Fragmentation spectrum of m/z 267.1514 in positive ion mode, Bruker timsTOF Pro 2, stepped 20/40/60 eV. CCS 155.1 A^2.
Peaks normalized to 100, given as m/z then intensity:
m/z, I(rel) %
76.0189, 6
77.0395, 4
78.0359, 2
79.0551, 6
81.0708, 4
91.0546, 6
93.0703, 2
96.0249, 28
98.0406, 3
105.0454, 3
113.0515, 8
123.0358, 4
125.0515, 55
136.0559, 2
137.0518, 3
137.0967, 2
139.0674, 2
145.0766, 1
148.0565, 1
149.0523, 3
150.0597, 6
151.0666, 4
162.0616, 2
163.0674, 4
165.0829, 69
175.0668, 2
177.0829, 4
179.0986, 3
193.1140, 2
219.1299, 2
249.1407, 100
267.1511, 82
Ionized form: [M+H]+
Elemental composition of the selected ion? C14H20FN2O2+
m/z 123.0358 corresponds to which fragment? C6H4FN2+
Which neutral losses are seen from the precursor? H2O (water) to 249.1407
Molecular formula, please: C14H19FN2O2
Top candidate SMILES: OC1CCOCC1C1CCCN1c1ncccc1F
